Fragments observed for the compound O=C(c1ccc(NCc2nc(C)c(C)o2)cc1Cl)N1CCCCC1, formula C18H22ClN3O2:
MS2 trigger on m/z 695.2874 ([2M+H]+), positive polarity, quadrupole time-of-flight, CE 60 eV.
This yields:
Dominant (30-100%) at m/z 239.0954 [C12H16ClN2O+].
Intermediate (5-30%) at m/z 154.0054 [C7H5ClNO+] / 110.0604 [C6H8NO+].
Minor (0-5%) at m/z 112.0758 [C6H10NO+].
Collision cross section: 260.2
